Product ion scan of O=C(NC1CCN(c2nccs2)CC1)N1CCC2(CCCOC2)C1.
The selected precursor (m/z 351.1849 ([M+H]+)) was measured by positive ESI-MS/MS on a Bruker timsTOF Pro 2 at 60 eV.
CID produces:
mz abundance assignment
67.055 4 C5H7+
77.039 6 C6H5+
79.055 13 C6H7+
81.071 9 C6H9+
82.066 4 C5H8N+
86.007 7 C3H4NS+
91.055 11 C7H7+
93.071 5 C7H9+
95.086 8 C7H11+
96.081 4 C6H10N+
105.071 4 C8H9+
107.086 3 C8H11+
111.002 5 C4H3N2S+
113.017 100 C4H5N2S+
114.056 13
138.092 16 C8H12NO+
139.033 43 C6H7N2S+
142.123 12 C8H16NO+
167.064 21 C8H11N2S+
210.070 14 C9H12N3OS+
